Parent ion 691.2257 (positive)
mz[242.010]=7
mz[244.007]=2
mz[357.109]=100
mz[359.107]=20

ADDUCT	[2M+Na]+
FORMULA	C16H19ClN4O2
INSTRUMENT	Bruker timsTOF Pro 2
COLLISION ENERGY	20/40/60 eV combined
CCS	244.9
